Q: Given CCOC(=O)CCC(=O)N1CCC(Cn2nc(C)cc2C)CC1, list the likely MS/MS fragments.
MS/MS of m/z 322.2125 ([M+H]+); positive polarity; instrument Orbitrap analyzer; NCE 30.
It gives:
MZ          Abundance % ion
-----------------------------------
322.213     6           C17H28N3O3+
276.171     100         C15H22N3O2+
248.176     2           C14H22N3O+
194.165     5           C11H20N3+
180.102     2           C10H14NO2+
177.139     20          C11H17N2+
129.055     4           C6H9O3+
101.023     7           C4H5O3+
98.096      15          C6H12N+
81.070      3           C6H9+
